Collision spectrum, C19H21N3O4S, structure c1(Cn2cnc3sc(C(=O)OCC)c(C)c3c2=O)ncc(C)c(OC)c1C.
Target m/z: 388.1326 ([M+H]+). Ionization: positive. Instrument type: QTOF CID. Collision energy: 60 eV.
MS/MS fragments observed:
65.0389 4
66.0467 4
77.0386 96
79.0542 8
91.0543 46 C7H7+
92.0534 7
93.0700 94
94.0413 10
103.0545 4 C8H7+
106.0653 3 C7H8N+
107.0731 3 C7H9N+
117.0575 3 C8H7N+
118.0653 6 C8H8N+
120.0812 100 C8H10N+
135.0683 6 C8H9NO+
136.0760 3 C8H10NO+
150.0919 20 C9H12NO+
Ion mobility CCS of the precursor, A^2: 196.5
